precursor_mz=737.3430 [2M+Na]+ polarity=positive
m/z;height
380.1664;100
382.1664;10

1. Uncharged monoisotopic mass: 357.1763
2. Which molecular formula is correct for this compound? C21H27NO2S
3. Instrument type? Bruker timsTOF Pro 2
4. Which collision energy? 40 eV
5. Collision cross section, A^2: 273.4
